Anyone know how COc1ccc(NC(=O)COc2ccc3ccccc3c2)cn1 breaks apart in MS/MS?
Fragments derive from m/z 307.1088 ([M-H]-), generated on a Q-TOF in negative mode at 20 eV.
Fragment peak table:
mz = [249.104,143.050,307.109,234.080,124.040,109.017]
intensity = [1000,994,380,221,70,23]
assignment = ["C16H13N2O-","C10H7O-","C18H15N2O3-","","",""]
